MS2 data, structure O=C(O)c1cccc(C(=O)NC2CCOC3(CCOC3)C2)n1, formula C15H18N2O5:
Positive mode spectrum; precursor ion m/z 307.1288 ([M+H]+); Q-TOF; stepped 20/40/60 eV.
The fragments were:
ions = {93.0704: (0.24, "C7H9+"), 94.0292: (0.24, "C5H4NO+"), 95.0860: (0.33, "C7H11+"), 122.0241: (0.60, "C6H4NO2+"), 140.1073: (0.31, "C8H14NO+"), 141.0913: (0.70, "C8H13O2+"), 167.0455: (1.00, "C7H7N2O3+"), 307.1290: (0.30, "C15H19N2O5+")}
